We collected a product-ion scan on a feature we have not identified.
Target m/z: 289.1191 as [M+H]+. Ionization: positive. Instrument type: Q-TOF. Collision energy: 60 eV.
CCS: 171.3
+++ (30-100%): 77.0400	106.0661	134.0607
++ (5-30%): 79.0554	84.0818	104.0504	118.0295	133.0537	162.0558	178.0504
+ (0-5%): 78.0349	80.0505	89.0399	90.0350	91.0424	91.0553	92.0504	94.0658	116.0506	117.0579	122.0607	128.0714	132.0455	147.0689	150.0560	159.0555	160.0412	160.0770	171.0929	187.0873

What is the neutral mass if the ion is [M+H]+? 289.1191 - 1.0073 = 288.1118 Da.
Mass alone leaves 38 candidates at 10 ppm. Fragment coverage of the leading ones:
C8H16N8O2S +0.5 ppm, 100%
C15H16N2O4 +2.8 ppm, 100%
C9H17N6O3P +6.4 ppm, 99%
C8H13FN8O3 +8.2 ppm, 100%
Fragment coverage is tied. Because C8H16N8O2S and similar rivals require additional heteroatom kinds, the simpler C15H16N2O4 is chosen (+2.8 ppm; RDBE 9).
Product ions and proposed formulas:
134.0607 C8H8NO+, loss of C7H9NO3
106.0661 C7H8N+, loss of C8H9NO4
104.0504 C7H6N+, loss of C8H11NO4
79.0554 C6H7+, loss of C9H10N2O4
77.0400 C6H5+, loss of C9H12N2O4
Spectrum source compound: O=C(c1cc2nc(C)ccc2o1)N1CCCCC1C(=O)O, C15H16N2O4.
